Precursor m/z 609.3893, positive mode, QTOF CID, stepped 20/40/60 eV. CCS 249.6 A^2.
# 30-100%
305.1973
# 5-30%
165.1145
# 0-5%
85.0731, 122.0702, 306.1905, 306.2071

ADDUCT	[2M+H]+
FORMULA	C16H24N4O2
SMILES	O=C(C(O)C1CCCCC1)N1CCn2c(nnc2C2CC2)C1
NAME	2-cyclohexyl-1-{3-cyclopropyl-5H,6H,7H,8H-[1,2,4]triazolo[4,3-a]pyrazin-7-yl}-2-hydroxyethan-1-one
